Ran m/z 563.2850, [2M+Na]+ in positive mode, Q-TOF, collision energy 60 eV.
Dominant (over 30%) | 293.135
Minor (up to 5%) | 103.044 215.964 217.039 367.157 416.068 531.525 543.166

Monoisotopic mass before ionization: 270.1481
Chemical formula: C15H18N4O
Index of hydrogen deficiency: 9
Best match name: 3-cyclopropyl-1-[2-(1-phenyl-1H-pyrazol-3-yl)ethyl]urea
Putative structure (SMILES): C(=O)(NCCc1ccn(-c2ccccc2)n1)NC1CC1
